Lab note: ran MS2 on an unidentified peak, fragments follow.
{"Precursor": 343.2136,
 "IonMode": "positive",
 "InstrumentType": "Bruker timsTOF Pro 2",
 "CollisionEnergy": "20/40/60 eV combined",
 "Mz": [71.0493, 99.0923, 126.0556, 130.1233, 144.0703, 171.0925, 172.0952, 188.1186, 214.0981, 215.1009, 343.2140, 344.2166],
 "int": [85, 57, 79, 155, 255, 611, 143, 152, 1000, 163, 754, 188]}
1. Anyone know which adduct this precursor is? [M+H]+
2. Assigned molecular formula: C19H26N4O2
3. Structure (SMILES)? CC(CC1CCCO1)NC(=O)NC(C)c1cccc(-n2ccnc2)c1
